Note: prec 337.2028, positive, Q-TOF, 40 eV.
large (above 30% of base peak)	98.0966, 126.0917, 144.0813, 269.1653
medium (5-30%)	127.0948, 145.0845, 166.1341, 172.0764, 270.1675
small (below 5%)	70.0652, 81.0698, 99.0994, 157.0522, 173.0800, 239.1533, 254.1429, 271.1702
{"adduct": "[M+H]+", "neutral_mass": "336.1950", "precursor_ion": "C20H25N4O+", "fragments": "269.1653 C17H21N2O+, 172.0764 C11H10NO+, 166.1341 C9H16N3+, 144.0813 C10H10N+, 126.0917 C7H12NO+, 98.0966 C6H12N+", "formula": "C20H24N4O", "rdbe": "11", "groups": "amide; benzene ring; indole; piperidine; pyrazole", "smiles": "Cc1ccc2c(CC(=O)N3CCCCC3Cn3cccn3)c[nH]c2c1", "name": "2-(6-methyl-1H-indol-3-yl)-1-{2-[(1H-pyrazol-1-yl)methyl]piperidin-1-yl}ethan-1-one"}
